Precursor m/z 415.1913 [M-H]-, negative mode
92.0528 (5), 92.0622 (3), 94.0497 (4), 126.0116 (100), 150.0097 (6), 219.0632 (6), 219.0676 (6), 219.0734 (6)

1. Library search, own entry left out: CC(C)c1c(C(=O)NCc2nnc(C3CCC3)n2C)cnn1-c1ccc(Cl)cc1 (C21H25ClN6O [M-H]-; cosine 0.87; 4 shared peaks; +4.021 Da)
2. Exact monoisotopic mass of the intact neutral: 416.1979
3. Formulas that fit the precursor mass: C22H29ClN4O2 (+1.6 ppm), C20H30F6S (+3.2 ppm), C21H30F2O6 (-5.9 ppm); 115 CHNOPSFCl formulas within 10 ppm
4. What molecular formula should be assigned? C22H29ClN4O2
5. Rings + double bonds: 10
6. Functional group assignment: amide; benzene ring; piperidine; pyrazole; aryl chloride
7. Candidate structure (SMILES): CC(C)C(=O)N1CCC(NC(=O)c2cnn(-c3cccc(Cl)c3)c2C(C)C)CC1
8. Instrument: Bruker timsTOF Pro 2
9. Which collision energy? 60 eV
10. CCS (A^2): 215.2
